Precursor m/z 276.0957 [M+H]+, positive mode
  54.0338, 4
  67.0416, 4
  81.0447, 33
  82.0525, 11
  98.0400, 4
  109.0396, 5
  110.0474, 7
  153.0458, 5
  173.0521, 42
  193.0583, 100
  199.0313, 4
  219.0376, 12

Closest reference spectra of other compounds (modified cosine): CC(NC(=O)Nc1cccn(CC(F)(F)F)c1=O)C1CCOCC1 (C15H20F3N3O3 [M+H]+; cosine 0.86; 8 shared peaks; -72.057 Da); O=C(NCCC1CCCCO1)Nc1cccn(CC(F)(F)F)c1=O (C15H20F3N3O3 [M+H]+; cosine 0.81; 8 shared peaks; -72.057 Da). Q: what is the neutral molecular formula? C11H12F3N3O2. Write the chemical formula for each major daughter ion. 219.0376 C8H6F3N2O2+, 193.0583 C7H8F3N2O+, 173.0521 C7H7F2N2O+, 153.0458 C7H6FN2O+, 110.0474 C5H6N2O+, 109.0396 C5H5N2O+, 82.0525 C4H6N2+, 81.0447 C4H5N2+. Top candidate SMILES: O=C(Nc1cccn(CC(F)(F)F)c1=O)NC1CC1. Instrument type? Orbitrap ID-X, MSn scans merged into one pseudo-MS2. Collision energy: merged NCE 15/20/40/60.
